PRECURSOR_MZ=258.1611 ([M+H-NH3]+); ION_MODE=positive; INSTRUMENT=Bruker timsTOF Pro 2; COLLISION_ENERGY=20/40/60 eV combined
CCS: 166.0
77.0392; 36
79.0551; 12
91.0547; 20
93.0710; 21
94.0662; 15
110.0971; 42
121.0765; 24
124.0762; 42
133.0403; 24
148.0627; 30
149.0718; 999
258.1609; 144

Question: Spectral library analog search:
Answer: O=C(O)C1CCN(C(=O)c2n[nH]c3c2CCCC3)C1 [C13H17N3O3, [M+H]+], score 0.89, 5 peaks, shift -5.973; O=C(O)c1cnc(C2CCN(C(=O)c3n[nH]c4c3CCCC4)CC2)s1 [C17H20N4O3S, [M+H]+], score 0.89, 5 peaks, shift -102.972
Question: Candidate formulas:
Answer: C13H27N2O2P (-2.3 ppm), C15H22N4O (+3.7 ppm), C10H22F4N4 (+8.4 ppm); 9 CHNOPSFCl formulas within 10 ppm
Question: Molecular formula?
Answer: C15H22N4O
Question: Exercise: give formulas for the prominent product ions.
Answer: 149.0718 C8H9N2O+, 148.0627 C8H8N2O+, 124.0762 C7H10NO+, 110.0971 C7H12N+, 77.0392 C6H5+
Question: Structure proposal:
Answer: Cc1cc(NC(=O)N2CC(N)C3(CCC3)C2)c(C)cn1
